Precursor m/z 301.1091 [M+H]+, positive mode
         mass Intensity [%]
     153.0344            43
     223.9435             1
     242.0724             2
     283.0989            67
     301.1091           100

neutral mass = 300.1023
candidate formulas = C15H21FOS2 (+0.1 ppm), C15H13FN4O2 (-1.4 ppm), C16H17N2O2P (-3.1 ppm), C8H13FN10S (-3.7 ppm), C12H19F3O3S (+3.7 ppm); 24 CHNOPSFCl formulas within 5 ppm
formula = C15H13FN4O2
smiles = COc1ccc(C(=O)Nc2cccn3c(C)nnc23)cc1F
name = 3-FLUORO-4-METHOXY-N-{3-METHYL-[1,2,4]TRIAZOLO[4,3-A]PYRIDIN-8-YL}BENZAMIDE
instrument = Orbitrap ID-X
collision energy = NCE 20
